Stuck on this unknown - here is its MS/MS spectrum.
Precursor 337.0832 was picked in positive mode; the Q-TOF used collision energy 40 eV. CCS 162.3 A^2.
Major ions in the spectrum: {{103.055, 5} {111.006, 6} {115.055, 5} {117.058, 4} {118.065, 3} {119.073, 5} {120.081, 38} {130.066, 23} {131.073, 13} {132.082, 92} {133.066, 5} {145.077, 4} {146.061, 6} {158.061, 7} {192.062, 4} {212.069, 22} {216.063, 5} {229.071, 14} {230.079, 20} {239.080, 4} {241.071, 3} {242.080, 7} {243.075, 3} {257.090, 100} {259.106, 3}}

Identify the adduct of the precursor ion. [M+H]+
Mass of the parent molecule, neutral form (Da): 336.0755
Precursor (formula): C13H16F3N2O3S+
Which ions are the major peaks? 257.090 C12H12F3N2O+; 230.079 C11H11F3NO+; 212.069 C11H9F3N+; 131.073 C9H9N+; 130.066 C9H8N+
Fragment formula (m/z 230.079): C11H11F3NO+
Seeing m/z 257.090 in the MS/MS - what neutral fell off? CH4O2S
Candidate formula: C13H15F3N2O3S
Sum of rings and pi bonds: 6
What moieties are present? amide, sulfonamide, benzene ring, trifluoromethyl
Structure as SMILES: CS(=O)(=O)N1CCc2c(cccc2NC(=O)CC(F)(F)F)C1
State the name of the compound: 3,3,3-trifluoro-N-(2-methanesulfonyl-1,2,3,4-tetrahydroisoquinolin-5-yl)propanamide
